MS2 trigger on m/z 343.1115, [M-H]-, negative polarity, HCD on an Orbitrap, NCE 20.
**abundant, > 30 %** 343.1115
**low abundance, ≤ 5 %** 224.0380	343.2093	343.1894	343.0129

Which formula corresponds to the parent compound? C18H20N2O3S. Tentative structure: Cc1cccc(C)c1NS(=O)(=O)c1ccc(C2CNC(=O)C2)cc1.
